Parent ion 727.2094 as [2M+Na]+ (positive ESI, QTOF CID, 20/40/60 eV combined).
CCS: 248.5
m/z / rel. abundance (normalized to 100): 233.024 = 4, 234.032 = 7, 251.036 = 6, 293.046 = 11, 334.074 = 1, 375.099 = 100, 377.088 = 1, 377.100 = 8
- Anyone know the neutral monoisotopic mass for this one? 352.1093
- MolecularFormula: C16H20N2O5S
- Identify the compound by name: 3-[(3,5-dimethyl-1,2-oxazol-4-yl)(methyl)sulfamoyl]-4-(propan-2-yl)benzoic acid
- Connectivity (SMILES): Cc1noc(C)c1N(C)S(=O)(=O)c1cc(C(=O)O)ccc1C(C)C
